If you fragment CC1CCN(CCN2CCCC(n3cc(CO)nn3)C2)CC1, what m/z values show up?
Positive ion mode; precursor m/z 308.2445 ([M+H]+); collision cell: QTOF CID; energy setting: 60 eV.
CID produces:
strong (>30%): 84.081 126.128
medium (5-30%): 82.066 96.081 110.097 112.112
weak (<5%): 69.070 80.050 94.066 98.097
